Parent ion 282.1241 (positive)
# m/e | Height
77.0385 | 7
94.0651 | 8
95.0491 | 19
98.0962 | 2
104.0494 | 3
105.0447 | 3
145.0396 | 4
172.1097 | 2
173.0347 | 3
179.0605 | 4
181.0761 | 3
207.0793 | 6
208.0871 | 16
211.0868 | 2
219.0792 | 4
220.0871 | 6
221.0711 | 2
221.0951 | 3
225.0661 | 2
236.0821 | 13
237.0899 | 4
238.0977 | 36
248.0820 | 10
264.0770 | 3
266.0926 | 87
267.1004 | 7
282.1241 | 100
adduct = [M+H]+
formula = C16H15N3O2
fragments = 267.1004 C15H13N3O2+; 266.0926 C15H12N3O2+; 248.0820 C15H10N3O+; 238.0977 C14H12N3O+; 236.0821 C14H10N3O+; 208.0871 C13H10N3+; 94.0651 C6H8N+; 77.0385 C6H5+
smiles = COc1cc2ncnc(Nc3ccccc3)c2cc1OC
instrument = Orbitrap ID-X, MSn scans merged into one pseudo-MS2
collision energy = stepped or merged NCE 20/40/45/60
